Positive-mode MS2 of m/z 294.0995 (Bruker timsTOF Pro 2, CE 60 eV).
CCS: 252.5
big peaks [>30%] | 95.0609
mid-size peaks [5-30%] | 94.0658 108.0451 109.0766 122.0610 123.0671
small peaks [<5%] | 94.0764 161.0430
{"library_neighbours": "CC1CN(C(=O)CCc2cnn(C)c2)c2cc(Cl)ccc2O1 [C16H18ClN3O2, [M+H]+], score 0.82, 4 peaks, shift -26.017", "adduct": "[M+H]+", "neutral_mass": "293.0931", "formula": "C14H16ClN3O2", "fragments": "122.0610 C7H8NO+, 109.0766 C6H9N2+, 108.0451 C6H6NO+, 95.0609 C5H7N2+, 94.0658 C6H8N+", "name": "N-(4-chloro-3-methoxyphenyl)-3-(1-methyl-1H-pyrazol-4-yl)propanamide", "smiles": "COc1cc(NC(=O)CCc2cnn(C)c2)ccc1Cl"}
